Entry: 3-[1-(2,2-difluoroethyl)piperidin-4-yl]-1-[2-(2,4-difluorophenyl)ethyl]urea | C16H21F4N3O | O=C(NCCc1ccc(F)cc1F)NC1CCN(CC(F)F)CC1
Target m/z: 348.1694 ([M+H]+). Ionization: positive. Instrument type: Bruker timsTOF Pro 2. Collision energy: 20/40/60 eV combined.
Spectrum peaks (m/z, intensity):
Low (0-5%) at m/z 101.039, 121.046, 146.078, 267.131.
Mid (5-30%) at m/z 92.031, 94.047, 120.062, 141.052, 158.078, 165.120.
High (30-100%) at m/z 148.094, 191.100, 348.170.
